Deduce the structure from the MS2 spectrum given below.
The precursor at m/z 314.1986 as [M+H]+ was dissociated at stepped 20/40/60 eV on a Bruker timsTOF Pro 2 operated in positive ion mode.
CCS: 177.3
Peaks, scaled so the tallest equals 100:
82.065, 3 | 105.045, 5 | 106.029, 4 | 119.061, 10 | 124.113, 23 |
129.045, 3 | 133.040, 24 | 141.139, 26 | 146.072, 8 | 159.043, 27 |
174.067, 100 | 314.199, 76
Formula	C17H23N5O
Smiles	Cn1cc(-c2c[nH]cc2C(=O)NC2CN(C3CC3)CC2C)cn1
Name	N-(1-cyclopropyl-4-methylpyrrolidin-3-yl)-4-(1-methyl-1H-pyrazol-4-yl)-1H-pyrrole-3-carboxamide
